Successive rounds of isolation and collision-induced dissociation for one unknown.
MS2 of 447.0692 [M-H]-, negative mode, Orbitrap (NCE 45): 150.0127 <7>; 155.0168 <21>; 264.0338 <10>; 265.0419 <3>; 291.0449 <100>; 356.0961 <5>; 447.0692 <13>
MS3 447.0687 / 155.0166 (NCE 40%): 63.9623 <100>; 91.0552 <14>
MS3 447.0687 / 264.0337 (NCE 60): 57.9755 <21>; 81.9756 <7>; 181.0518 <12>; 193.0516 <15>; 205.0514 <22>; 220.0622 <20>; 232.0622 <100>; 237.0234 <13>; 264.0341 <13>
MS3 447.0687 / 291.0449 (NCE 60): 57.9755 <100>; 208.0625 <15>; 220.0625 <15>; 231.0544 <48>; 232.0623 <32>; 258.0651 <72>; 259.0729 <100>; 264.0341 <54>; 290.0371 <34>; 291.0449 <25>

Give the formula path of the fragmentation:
C21H15N6O2S2-, minus C14H8N6S gives C7H7O2S-
formula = C21H16N6O2S2
class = Toluenes
smiles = Cc1ccc(S(=O)(=O)Nc2nc3ccccc3nc2Nc2ccc3nsnc3c2)cc1
